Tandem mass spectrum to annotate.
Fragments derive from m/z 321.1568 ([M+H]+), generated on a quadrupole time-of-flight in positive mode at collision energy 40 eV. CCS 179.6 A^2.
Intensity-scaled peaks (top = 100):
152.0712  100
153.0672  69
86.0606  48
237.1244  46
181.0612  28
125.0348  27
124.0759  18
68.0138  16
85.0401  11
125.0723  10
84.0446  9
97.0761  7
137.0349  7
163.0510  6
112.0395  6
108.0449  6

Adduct [M+H]+ -> M = 321.1568 - 1.0073 = 320.1495 Da
Mass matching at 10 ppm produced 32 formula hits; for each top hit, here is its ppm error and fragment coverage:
C15H20N4O4 +3.3 ppm, 100%
C9H21N8O3P +6.6 ppm, 98%
C10H18F2N8O2 -8.0 ppm, 98%
Parsimony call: C15H20N4O4 (+3.3 ppm, RDBE 8) beats C9H21N8O3P, which covers the fragments equally but needs more heteroatom kinds.
My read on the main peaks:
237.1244 C12H17N2O3+, loss of C3H4N2O
181.0612 C8H9N2O3+, loss of C7H12N2O
153.0672 C7H9N2O2+, loss of C8H12N2O2
152.0712 C8H10NO2+, loss of C7H11N3O2
86.0606 C4H8NO+, loss of C11H13N3O3
Substructures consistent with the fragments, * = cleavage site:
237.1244 *C1COCCN1C(=O)c1cc(C(C)CC)no1
181.0612 *c1cc(C(=O)N2CCOCC2*)on1
153.0672 *CCOCC(*)c1nnc(C)o1
152.0712 *C(=O)c1cc(C(C)CC)no1
Best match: 4-[3-(butan-2-yl)-1,2-oxazole-5-carbonyl]-3-(5-methyl-1,3,4-oxadiazol-2-yl)morpholine (C15H20N4O4), SMILES CCC(C)c1cc(C(=O)N2CCOCC2c2nnc(C)o2)on1
